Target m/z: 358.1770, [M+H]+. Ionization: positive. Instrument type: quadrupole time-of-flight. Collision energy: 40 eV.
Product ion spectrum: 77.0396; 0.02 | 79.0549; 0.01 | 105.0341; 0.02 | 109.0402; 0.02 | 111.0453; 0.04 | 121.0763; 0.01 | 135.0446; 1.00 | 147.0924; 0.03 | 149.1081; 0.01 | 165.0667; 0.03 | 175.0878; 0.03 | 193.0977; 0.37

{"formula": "C19H23N3O4", "smiles": "CN(Cc1ccc2c(c1)OCO2)C(=O)C1CCCOC1c1nccn1C"}
